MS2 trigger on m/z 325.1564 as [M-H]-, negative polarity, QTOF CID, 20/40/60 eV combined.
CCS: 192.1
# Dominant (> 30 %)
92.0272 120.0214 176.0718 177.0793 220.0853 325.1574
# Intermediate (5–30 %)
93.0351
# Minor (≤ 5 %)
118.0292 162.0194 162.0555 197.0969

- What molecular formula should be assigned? C19H22N2O3
- What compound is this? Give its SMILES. CC(Oc1ccc(C(=O)NC(C)(C)C(N)=O)cc1)c1ccccc1
